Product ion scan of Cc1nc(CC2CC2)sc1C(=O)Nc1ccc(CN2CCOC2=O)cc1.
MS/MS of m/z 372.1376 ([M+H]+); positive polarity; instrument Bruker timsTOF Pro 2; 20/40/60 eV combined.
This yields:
# over 30%
180.0486	285.1064	372.1378
# 5 to 30%
152.0536	100.0400
# up to 5%
108.0816	112.0226	158.0607	113.0299
CCS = 183.9
